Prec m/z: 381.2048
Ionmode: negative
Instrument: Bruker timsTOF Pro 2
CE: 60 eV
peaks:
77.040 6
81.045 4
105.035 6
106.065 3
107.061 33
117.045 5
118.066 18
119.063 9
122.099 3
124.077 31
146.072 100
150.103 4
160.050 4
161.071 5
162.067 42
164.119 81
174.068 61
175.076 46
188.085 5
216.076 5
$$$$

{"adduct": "[M-H]-", "formula": "C20H26N6O2", "smiles": "Cc1nc2cc(O)nn2c(C)c1CCC(=O)N1CCCC(c2cnn(C)c2)C1"}
